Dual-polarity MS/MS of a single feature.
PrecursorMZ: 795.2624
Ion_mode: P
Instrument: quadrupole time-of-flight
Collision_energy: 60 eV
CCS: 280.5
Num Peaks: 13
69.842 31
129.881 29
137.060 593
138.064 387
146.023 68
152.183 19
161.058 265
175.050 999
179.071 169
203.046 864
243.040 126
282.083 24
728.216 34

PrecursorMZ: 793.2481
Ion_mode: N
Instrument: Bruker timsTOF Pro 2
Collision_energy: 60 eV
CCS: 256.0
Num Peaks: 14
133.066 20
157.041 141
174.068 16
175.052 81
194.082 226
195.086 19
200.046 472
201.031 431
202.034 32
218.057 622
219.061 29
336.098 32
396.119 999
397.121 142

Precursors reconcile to 397.1276 from 795.2624 as [2M+H]+; 397.1277 from 793.2481 as [2M-H]-.
Formula: C20H19N3O6
Fragments: from the [2M-H]- precursor, 396.119 C20H18N3O6-; 218.057 C10H8N3O3-; 201.031 C10H5N2O3-; 200.046 C10H6N3O2-; 194.082 C10H12NO3-
Smiles: COc1cccc(C(CC(=O)O)NC(=O)Cn2c(=O)[nH]c3ccccc3c2=O)c1
